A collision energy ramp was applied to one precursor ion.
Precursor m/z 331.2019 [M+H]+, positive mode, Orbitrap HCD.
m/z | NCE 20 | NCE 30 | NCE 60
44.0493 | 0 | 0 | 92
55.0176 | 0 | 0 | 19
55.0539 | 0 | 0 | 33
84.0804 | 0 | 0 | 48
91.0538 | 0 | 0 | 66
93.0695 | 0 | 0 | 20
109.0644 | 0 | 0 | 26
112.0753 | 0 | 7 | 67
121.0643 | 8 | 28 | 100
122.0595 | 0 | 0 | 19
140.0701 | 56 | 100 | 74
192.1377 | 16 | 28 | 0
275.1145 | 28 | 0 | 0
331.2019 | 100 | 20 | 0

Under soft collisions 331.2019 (C19H27N2O3+) leads; under hard collisions 121.0643 (C8H9O+) leads.
Fragments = 192.1377 C12H18NO+; 140.0701 C7H10NO2+; 122.0595 C7H8NO+; 121.0643 C8H9O+; 112.0753 C6H10NO+; 109.0644 C7H9O+; 93.0695 C7H9+; 91.0538 C7H7+
Formula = C19H26N2O3
Smiles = COc1ccccc1CC1CCCN1C(=O)C1CCN(C)C(=O)C1
